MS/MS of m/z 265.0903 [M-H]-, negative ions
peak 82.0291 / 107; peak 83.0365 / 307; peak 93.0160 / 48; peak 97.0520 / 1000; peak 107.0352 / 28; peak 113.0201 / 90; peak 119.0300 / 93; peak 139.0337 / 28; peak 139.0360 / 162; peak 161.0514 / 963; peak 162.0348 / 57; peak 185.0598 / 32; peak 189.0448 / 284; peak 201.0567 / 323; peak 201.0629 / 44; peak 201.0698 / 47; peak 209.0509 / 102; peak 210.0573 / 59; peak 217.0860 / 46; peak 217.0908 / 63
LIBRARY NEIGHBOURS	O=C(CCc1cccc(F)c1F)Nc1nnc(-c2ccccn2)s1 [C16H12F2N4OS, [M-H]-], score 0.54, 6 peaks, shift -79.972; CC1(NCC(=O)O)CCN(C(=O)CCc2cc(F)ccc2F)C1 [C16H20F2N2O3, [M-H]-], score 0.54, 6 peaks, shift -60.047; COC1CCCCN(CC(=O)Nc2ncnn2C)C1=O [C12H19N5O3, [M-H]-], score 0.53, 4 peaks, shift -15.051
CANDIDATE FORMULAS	C14H18O3S (-0.3 ppm), C12H12F2N4O (-1.3 ppm), C11H16F2O5 (+3.7 ppm), C11H20Cl2N2O (+8.7 ppm), C10H18O8 (-9.7 ppm); 22 CHNOPSFCl formulas within 10 ppm
FORMULA	C12H12F2N4O
FRAGMENTS	201.0567 C10H6FN4-, 139.0360 C8H5F2-, 119.0300 C8H4F-, 113.0201 C6H3F2-, 97.0520 C3H5N4-, 83.0365 C2H3N4-
SMILES	N(C(=O)CCc1cc(F)ccc1F)c1nncn1C
NAME	3-(2,5-difluorophenyl)-N-(4-methyl-4H-1,2,4-triazol-3-yl)propanamide
INSTRUMENT	Bruker timsTOF Pro 2
COLLISION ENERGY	40 eV
CCS	160.0
